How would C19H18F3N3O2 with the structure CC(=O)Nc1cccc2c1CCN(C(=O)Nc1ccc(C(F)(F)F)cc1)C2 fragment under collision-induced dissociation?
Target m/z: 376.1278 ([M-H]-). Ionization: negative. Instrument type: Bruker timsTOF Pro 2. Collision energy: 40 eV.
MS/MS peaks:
>30% at m/z 160.0380 [C7H5F3N-].
5-30% at m/z 147.0927 [C9H11N2-], 189.1035 [C11H13N2O-].
<5% at m/z 140.0315 [C7H4F2N-], 145.0770 [C9H9N2-], 161.0843 [C10H11NO-], 186.0175 [C8H3F3NO-], 333.1220.
CCS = 193.2
